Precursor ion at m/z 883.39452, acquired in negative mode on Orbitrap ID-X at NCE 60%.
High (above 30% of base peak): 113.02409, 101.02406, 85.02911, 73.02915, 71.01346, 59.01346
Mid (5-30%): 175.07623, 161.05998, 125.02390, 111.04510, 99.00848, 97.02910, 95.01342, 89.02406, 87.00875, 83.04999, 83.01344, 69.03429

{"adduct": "[M+HCOO]-", "diagnostic_ions": "113.02409 = hexuronic-acid or hexose ring fragment; 59.01346 = acetate or sugar cross-ring ion", "formula": "C42H62O17", "class": "Organic oxygen compounds > Organooxygen compounds > Carbohydrates and carbohydrate conjugates", "np_class": "Terpenoids > Steroids", "name": "Dehydroadynerigenin beta-neritrioside", "smiles": "O1C(CO)C(O)C(O)C(O)C1OCC1OC(OC2C(C)OC(OC3CCC4(C)C(CCC56OC57CC=C(C5=CC(=O)OC5)C7(C)CCC46)C3)CC2OC)C(O)C(O)C1O"}
